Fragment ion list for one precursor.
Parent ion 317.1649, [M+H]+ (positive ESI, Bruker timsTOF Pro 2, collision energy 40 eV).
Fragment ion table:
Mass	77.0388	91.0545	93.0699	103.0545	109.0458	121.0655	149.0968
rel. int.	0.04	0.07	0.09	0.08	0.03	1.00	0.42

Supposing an [M+H]+ ion, M works out to 317.1649 - 1.0073 = 316.1576 Da.
Mass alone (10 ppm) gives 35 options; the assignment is C18H21FN2O2, error -3.4 ppm, RDBE 9.
Explaining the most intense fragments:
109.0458 C7H6F+, loss of C11H16N2O2; fluorobenzyl
103.0545 C8H7+, loss of C10H15FN2O2
93.0699 C7H9+, loss of C11H13FN2O2
91.0545 C7H7+, loss of C11H15FN2O2; benzyl/tropylium
77.0388 C6H5+, loss of C12H17FN2O2; phenyl
Substructure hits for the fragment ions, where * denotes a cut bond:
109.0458 *Cc1ccccc1F
103.0545 *c1ccc(C(*)C)cc1
93.0699 *Cc1ccccc1*
91.0545 *Cc1ccccc1*
Hence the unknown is C(C)(NC(=O)NCc1ccccc1F)c1ccc(OCC)cc1, corresponding to C18H21FN2O2.
